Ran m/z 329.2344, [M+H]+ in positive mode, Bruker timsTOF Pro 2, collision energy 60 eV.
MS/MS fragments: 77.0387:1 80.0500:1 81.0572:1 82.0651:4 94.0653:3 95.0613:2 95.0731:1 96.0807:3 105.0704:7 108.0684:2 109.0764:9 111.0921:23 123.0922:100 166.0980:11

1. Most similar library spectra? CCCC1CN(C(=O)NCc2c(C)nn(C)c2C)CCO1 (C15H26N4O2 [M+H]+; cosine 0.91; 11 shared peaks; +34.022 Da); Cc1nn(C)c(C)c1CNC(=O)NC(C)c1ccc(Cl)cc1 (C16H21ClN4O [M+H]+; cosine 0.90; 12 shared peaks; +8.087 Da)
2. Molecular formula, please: C19H28N4O
3. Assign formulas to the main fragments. 166.0980 C8H12N3O+; 123.0922 C7H11N2+; 111.0921 C6H11N2+; 109.0764 C6H9N2+; 105.0704 C8H9+; 94.0653 C6H8N+
4. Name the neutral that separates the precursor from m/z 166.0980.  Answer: C11H17N
5. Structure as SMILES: c1ccc(CC(C)C)c(CNC(=O)NCc2c(C)nn(C)c2C)c1
